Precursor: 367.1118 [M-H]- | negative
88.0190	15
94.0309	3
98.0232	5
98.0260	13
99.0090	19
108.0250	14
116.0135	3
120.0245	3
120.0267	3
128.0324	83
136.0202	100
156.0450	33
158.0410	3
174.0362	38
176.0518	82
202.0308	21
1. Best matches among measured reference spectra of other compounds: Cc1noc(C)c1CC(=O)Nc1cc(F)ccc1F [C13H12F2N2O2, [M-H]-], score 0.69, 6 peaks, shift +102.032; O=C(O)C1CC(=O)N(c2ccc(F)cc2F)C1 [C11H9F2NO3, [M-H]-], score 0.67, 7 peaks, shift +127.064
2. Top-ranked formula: C17H18F2N2O5
3. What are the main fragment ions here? 176.0518 C10H7FNO-, 174.0362 C10H5FNO-, 156.0450 C10H6NO-, 136.0202 C7H3FNO-, 128.0324 C6H4F2N-
4. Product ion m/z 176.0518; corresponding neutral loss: C7H10FNO4
5. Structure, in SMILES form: O=C(O)CC1CN(C(=O)C2CC(=O)N(c3ccc(F)cc3F)C2)CCO1
6. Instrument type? Bruker timsTOF Pro 2
7. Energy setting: 60 eV
8. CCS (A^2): 182.0
